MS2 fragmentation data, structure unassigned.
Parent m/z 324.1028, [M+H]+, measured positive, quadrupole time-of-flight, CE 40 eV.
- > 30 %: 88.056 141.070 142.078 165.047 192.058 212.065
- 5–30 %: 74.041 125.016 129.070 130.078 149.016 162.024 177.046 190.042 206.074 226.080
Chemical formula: C14H15ClFN5O
Putative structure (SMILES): C(C(=O)N1CCC(F)(c2ccccc2Cl)CC1)n1cnnn1
